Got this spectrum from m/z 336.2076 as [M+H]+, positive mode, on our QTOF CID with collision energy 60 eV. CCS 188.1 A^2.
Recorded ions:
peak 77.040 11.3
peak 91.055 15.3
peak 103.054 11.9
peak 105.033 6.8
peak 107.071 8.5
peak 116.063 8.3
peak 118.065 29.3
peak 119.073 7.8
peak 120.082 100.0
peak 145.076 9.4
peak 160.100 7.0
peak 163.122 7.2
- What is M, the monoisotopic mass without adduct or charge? 335.1998
- Which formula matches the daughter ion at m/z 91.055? C7H7+
- Mass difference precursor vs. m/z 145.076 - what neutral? C12H17NO
- Which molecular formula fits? C21H25N3O
- Deduced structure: C1CC1(CNC(=O)N1CCN(c2ccccc2)CC1)c1ccccc1
